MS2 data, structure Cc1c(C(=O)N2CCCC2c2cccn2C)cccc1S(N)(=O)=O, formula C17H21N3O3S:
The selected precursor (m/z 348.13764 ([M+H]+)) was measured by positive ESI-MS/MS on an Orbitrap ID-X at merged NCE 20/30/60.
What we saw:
strong (>30%): 198.02182 [C8H8NO3S+] 134.09611 [C9H12N+]
medium (5-30%): 267.08000 [C12H15N2O3S+] 180.99528 [C8H5O3S+] 123.04371 117.03315 [C8H5O+] 93.06955 [C7H9+] 89.03822 [C7H5+]
